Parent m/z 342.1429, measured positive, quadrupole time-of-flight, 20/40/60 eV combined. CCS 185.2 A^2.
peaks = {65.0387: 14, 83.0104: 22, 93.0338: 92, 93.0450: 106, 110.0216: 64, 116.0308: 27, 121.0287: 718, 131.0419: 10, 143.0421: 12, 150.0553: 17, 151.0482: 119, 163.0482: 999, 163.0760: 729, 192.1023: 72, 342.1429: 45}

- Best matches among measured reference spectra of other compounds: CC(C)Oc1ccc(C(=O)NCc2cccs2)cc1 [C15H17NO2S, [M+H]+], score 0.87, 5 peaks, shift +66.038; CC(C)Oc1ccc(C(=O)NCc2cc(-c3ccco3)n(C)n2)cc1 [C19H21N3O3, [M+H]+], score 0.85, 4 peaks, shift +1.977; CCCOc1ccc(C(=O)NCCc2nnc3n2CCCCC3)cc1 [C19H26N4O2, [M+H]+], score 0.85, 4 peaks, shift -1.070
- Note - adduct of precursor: [M+H]+
- Neutral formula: C16H18F3N3O2
- Anyone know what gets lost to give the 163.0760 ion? C6H8F3N3
- What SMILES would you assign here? CC(C)Oc1ccc(C(=O)NCc2cnn(CC(F)(F)F)c2)cc1
